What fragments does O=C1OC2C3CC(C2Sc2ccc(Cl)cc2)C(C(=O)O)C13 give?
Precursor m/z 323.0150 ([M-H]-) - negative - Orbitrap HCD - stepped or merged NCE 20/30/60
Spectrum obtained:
71.0131 726 C3H3O2-
115.0028 999
142.9717 707 C6H4ClS-
279.0235 109 C14H12ClO2S-
323.0127 257 C15H12ClO4S-
